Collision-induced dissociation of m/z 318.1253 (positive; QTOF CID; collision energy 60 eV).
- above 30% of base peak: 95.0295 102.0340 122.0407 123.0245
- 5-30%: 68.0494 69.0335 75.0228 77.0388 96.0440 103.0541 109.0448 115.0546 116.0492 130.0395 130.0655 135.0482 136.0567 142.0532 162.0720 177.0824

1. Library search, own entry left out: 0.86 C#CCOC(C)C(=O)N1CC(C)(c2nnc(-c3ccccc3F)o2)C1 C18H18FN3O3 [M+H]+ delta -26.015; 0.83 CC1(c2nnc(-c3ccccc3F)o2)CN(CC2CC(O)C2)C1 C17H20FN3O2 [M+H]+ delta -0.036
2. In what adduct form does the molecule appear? [M+H]+
3. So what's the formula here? C16H16FN3O3
4. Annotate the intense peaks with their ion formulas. 177.0824 C10H10FN2+, 109.0448 C7H6F+, 96.0440 C5H6NO+, 95.0295 C6H4F+, 77.0388 C6H5+, 75.0228 C6H3+, 69.0335 C4H5O+, 68.0494 C4H6N+
5. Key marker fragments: 109.0448 = fluorobenzyl, 77.0388 = phenyl
6. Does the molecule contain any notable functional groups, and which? amide, alcohol, benzene ring, aryl fluoride
7. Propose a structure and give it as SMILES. C=CC(O)C(=O)N1CC(C)(c2nnc(-c3ccccc3F)o2)C1
